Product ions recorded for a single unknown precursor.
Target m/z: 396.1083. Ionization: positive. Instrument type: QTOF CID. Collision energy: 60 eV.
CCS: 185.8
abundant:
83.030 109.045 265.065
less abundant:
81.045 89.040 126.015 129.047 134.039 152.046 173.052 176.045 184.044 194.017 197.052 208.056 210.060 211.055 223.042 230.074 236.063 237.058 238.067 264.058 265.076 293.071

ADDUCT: [M+H]+
FORMULA: C17H13F4N5O2
SMILES: COc1ccc(-n2ncc(C(=O)Nc3cccc(F)c3C)c2C(F)(F)F)nn1
